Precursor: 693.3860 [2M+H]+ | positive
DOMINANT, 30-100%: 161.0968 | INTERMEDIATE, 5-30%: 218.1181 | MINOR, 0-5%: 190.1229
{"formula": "C19H26N2O4", "precursor_ion": "C38H53N4O8+", "smiles": "CC(C)(C)c1ccc(C(=O)NCC(=O)NC2C(=O)OCC2(C)C)cc1", "instrument": "Bruker timsTOF Pro 2", "collision_energy": "60 eV", "ccs": "268.5"}
